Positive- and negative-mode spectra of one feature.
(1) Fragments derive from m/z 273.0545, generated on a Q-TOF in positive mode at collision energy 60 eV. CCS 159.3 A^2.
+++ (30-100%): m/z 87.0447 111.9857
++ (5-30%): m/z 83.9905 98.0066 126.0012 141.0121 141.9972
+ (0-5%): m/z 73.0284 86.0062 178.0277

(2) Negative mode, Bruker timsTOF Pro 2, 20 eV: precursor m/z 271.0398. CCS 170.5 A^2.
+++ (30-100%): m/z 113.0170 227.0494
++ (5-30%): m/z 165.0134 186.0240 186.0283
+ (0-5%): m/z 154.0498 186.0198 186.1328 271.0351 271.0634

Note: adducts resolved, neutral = 272.0472 from 273.0545 as [M+H]+; 272.0471 from 271.0398 as [M-H]-.
Give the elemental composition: C10H12N2O5S. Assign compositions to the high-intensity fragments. from the [M+H]+ precursor, 126.0012 C5H4NOS+, 111.9857 C4H2NOS+, 98.0066 C4H4NS+, 87.0447 C4H7O2+, 83.9905 C3H2NS+. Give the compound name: 2-{[(1,4-dioxan-2-yl)formamido]methyl}-1,3-thiazole-4-carboxylic acid. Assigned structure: O=C(O)c1csc(CNC(=O)C2COCCO2)n1.
